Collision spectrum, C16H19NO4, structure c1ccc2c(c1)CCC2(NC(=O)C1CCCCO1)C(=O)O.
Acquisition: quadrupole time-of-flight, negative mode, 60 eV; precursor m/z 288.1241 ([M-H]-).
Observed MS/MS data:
[
115.054 -> 100
81.033 -> 76
83.049 -> 39
130.066 -> 32
77.039 -> 9
128.049 -> 7
116.050 -> 3
]
Ion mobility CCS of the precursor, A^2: 184.1
